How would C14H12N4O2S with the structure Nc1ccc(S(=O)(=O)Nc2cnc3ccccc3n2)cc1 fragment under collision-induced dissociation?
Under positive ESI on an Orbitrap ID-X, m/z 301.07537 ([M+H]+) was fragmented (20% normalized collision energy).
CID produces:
{92.04950, 6}
{108.04436, 11}
{146.07133, 9}
{156.01140, 100}
{301.07582, 15}
